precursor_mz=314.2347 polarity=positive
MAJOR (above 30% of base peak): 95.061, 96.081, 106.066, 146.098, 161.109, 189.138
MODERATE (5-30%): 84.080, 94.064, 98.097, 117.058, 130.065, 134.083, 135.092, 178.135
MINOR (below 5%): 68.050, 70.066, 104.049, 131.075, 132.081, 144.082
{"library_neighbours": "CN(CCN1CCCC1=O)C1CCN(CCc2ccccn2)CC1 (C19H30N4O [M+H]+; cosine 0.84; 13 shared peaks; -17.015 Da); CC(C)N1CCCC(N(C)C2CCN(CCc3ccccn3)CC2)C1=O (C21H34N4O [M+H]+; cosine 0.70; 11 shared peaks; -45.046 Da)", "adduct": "[M+H]+", "formula": "C18H27N5", "fragments": "189.138 C12H17N2+, 161.109 C10H13N2+, 146.098 C10H12N+, 135.092 C8H11N2+, 106.066 C7H8N+, 96.081 C6H10N+, 95.061 C5H7N2+, 84.080 C5H10N+", "diagnostic_ions": "84.080 = tetrahydropyridinium (piperidine type)", "rdbe": "8", "smiles": "CN(Cc1nccn1C)C1CCN(CCc2ccccn2)CC1", "instrument": "Bruker timsTOF Pro 2", "collision_energy": "40 eV", "ccs": "171.1"}
